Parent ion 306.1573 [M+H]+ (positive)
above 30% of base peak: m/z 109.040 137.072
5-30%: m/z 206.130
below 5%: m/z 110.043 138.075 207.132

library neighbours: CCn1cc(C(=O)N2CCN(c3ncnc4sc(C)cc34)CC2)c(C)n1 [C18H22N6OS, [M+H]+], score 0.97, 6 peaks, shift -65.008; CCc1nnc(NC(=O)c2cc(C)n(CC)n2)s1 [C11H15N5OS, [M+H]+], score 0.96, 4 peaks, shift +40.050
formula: C14H19N5O3
fragments: 206.130 C11H16N3O+; 137.072 C7H9N2O+; 109.040 C5H5N2O+
rdbe: 8
smiles: CCn1cc(C(=O)NC2COCC2Oc2cn[nH]c2)c(C)n1
instrument: Bruker timsTOF Pro 2
collision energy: 40 eV
